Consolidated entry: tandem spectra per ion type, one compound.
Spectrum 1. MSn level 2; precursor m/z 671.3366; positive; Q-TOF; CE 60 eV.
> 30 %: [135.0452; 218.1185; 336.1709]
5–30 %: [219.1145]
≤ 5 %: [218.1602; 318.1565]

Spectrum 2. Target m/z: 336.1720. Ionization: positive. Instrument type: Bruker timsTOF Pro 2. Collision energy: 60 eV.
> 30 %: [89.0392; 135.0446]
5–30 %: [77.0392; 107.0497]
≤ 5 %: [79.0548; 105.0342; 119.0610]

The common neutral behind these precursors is 335.1647 from 671.3366 as [2M+H]+; 335.1647 from 336.1720 as [M+H]+.
Question: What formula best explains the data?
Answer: C20H21N3O2
Question: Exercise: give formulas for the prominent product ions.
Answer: from the [M+H]+ precursor, 135.0446 C8H7O2+; 107.0497 C7H7O+; 89.0392 C7H5+; 77.0392 C6H5+
Question: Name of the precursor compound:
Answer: {3-[3-(1H-1,3-benzodiazol-1-yl)piperidine-1-carbonyl]phenyl}methanol
Question: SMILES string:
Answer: O=C(c1cccc(CO)c1)N1CCCC(n2cnc3ccccc32)C1
